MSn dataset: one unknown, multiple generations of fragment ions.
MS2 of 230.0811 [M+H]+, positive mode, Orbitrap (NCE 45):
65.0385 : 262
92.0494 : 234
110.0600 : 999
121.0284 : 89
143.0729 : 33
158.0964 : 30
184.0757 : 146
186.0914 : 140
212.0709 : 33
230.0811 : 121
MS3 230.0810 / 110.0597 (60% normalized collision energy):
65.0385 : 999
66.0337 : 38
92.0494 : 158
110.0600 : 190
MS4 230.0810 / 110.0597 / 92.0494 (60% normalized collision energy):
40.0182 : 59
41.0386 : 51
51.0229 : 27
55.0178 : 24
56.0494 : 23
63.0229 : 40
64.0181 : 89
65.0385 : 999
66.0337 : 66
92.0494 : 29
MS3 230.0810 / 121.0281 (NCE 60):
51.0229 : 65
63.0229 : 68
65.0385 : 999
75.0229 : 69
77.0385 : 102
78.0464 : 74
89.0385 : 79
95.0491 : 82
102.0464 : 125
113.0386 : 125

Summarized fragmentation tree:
C13H12NO3+, minus C7H4O2 gives C6H8NO+, minus H2O gives C6H6N+
C13H12NO3+, minus C6H7NO gives C7H5O2+
1. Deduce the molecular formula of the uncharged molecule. C13H11NO3
2. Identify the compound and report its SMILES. O(c1ccc(C(=O)O)cc1)c1ncccc1C
